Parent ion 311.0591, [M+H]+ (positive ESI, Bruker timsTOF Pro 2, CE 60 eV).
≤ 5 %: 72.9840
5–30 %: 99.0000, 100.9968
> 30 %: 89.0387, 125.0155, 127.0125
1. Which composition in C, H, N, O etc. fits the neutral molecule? C17H11ClN2O2
2. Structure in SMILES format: O=c1c2oc3ccccc3c2ncn1Cc1ccc(Cl)cc1
